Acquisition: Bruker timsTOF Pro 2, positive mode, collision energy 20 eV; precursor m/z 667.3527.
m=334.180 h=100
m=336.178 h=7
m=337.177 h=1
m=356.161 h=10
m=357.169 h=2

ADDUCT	[2M+H]+
NEUTRAL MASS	333.1722
FORMULA	C14H27N3O4S
